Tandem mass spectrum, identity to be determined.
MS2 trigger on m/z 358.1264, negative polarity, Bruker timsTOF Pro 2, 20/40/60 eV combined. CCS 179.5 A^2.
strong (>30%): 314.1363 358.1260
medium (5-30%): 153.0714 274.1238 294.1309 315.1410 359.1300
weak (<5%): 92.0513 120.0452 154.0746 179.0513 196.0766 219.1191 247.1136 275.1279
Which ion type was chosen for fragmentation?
[M-H]-
Which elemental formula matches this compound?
C20H19F2NO3
Which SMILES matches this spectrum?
CC1(C)C(CNC(=O)c2ccccc2-c2ccccc2C(=O)O)C1(F)F
